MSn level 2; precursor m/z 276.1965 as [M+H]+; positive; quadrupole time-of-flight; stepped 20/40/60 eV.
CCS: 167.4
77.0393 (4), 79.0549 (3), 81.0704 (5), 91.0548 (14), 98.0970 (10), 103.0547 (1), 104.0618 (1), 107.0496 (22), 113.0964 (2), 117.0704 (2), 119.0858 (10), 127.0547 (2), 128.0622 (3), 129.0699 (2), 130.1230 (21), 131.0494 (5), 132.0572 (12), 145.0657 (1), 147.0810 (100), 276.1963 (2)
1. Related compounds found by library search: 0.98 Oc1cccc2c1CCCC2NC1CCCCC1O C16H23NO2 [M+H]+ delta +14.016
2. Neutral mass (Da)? 275.1885
3. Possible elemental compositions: C10H25N7S (0.0 ppm), C17H25NO2 (+2.5 ppm), C10H22FN7O (+8.1 ppm), C14H29NO2S (-9.7 ppm); 6 CHNOPSFCl formulas within 10 ppm
4. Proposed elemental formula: C17H25NO2
5. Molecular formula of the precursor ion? C17H26NO2+
6. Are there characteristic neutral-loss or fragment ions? 91.0548 = benzyl/tropylium, 77.0393 = phenyl
7. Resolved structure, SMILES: C1(OC)CCCC(NC2CCCc3c(O)cccc32)C1
